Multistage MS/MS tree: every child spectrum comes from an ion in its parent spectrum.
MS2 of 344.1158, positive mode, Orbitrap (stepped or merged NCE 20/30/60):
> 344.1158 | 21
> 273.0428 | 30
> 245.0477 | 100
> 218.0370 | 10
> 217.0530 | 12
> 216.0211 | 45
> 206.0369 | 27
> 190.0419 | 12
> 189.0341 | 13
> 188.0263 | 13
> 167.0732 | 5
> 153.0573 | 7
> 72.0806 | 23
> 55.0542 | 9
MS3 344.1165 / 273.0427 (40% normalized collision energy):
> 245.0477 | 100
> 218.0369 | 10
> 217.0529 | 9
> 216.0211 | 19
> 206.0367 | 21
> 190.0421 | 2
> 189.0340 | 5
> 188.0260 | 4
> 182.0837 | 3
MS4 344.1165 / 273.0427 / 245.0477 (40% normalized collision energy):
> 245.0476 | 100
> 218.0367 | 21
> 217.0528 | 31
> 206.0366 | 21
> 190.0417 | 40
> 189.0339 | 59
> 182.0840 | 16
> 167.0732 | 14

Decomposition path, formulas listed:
C18H19ClN3O2+, minus C4H9N gives C14H10ClN2O2+, minus CO gives C13H10ClN2O+
Which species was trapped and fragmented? [M+H]+. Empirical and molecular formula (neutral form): C18H18ClN3O2. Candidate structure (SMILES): c1(-c2cncc(C(=O)NCC(=O)NCC3CC3)c2)ccc(Cl)cc1.
